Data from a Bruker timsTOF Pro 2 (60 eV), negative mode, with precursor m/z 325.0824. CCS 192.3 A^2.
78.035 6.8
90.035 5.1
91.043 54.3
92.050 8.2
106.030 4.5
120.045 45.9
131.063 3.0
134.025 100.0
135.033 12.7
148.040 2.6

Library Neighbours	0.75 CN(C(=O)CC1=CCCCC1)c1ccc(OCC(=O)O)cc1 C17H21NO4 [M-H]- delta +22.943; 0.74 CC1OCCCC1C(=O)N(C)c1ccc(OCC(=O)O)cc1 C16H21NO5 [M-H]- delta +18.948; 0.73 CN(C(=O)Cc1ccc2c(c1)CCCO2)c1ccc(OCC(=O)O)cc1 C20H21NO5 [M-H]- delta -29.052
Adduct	[M-H]-
Candidate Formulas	C17H14N2O5 (-1.8 ppm), C17H20ClFOS (-3.3 ppm), C11H12F2N8S (+7.1 ppm); 76 CHNOPSFCl formulas within 10 ppm
Formula	C17H14N2O5
Fragments	135.033 C7H5NO2-, 134.025 C7H4NO2-, 120.045 C7H6NO-, 92.050 C6H6N-, 91.043 C6H5N-
Groups	ester, amide, methoxy, benzene ring, pyridine, furan
Smiles	COC(=O)c1ccc(NC(=O)Cn2ccc3occc3c2=O)cc1
